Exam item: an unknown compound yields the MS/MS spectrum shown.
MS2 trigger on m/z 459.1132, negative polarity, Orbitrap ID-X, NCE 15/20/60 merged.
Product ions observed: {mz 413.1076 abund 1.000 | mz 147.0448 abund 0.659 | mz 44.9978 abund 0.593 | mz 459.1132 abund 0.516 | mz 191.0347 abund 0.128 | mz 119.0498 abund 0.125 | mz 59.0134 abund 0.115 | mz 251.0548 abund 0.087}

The [M+HCOO]- assignment implies a neutral mass of 459.1132 - 44.9982 = 414.1150 Da.
109 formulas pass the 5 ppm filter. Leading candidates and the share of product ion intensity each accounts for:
C15H14N10O5 +0.3 ppm, 100%
C21H12F2N8 -0.7 ppm, 100%
C18H22O11 -2.9 ppm, 100%
Candidate C18H22O11 preferred (-2.9 ppm, RDBE 8); candidates such as C15H14N10O5 achieve the same coverage only with more heteroatom kinds.
Annotated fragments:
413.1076 C18H21O11-, loss of formic acid from the adduct (CH2O2)
251.0548 C12H11O6-, loss of C7H12O7
191.0347 C10H7O4-, loss of C9H16O9
147.0448 C9H7O2-, loss of C10H16O11
119.0498 C8H7O-, loss of C11H16O12
59.0134 C2H3O2-, loss of C17H20O11; acetate or sugar cross-ring ion
44.9978 CHO2-, loss of C18H22O11
Substructures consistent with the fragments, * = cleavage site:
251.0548 *OC1OC=C2C(=O)OC3C=C(COC(C)=O)C1C23
59.0134 *OC(C)=O
Result: Asperuloside | C18H22O11 | CC(=O)OCC1=CC2OC(=O)C3=COC(OC4OC(CO)C(O)C(O)C4O)C1C32
NP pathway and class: Terpenoids / Monoterpenoids / Iridoids monoterpenoids
